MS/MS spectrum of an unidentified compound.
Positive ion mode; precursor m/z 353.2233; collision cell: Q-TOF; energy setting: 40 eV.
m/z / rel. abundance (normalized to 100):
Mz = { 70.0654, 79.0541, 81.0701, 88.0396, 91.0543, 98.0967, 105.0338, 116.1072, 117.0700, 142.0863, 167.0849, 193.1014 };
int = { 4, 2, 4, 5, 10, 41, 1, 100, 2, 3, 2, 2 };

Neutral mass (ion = [M+H]+): 353.2233 - 1.0073 = 352.2160 Da.
30 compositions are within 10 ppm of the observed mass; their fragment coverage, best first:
C22H28N2O2 +2.7 ppm, 100%
C19H32N2O2S -6.9 ppm, 99%
C19H29FN2O3 -0.6 ppm, 98%
C15H25FN8O +7.1 ppm, 93%
Coverage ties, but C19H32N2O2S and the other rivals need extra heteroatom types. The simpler C22H28N2O2 is right (+2.7 ppm; RDBE 10).
Fragment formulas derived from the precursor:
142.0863 C7H12NO2+, loss of C15H17N
116.1072 C6H14NO+, loss of C16H15NO
98.0967 C6H12N+, loss of C16H17NO2
91.0543 C7H7+, loss of C15H22N2O2; benzyl/tropylium
81.0701 C6H9+, loss of C16H20N2O2
70.0654 C4H8N+, loss of C18H21NO2
Taken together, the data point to O=C(NCCC(c1ccccc1)c1ccccc1)N1CCCC(CO)C1 (C22H28N2O2).
